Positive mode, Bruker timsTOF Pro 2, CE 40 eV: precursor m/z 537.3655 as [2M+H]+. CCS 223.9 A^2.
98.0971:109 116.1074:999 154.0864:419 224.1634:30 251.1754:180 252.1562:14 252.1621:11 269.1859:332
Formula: C14H24N2O3
Fragments: 269.1859 C14H25N2O3+; 251.1754 C14H23N2O2+; 154.0864 C8H12NO2+; 116.1074 C6H14NO+; 98.0971 C6H12N+
Smiles: CC1CCN(C(=O)CCC2(C)CCC(=O)N2)CC1O
